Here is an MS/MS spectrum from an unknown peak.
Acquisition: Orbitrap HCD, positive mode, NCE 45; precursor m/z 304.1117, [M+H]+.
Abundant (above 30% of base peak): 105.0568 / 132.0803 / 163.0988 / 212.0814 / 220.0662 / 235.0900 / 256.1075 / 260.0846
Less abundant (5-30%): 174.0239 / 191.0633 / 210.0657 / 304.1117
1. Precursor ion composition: C15H18N3O2S+
2. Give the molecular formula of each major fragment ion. 212.0814 C12H10N3O+, 163.0988 C10H13NO+, 132.0803 C9H10N+
3. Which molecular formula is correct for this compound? C15H17N3O2S
4. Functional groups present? aniline nitrogen; thioether; benzene ring; morpholine; pyrimidine
5. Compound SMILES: CSc1nccc(Oc2ccc(N3CCOCC3)cc2)n1
